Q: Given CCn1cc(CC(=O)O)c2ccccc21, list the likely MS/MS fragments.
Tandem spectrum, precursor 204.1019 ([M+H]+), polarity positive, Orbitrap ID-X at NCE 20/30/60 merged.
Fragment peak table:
103.0540(7)
130.0650(56) (C9H8N+)
143.0729(14) (C10H9N+)
158.0961(100) (C11H12N+)
204.1015(24) (C12H14NO2+)
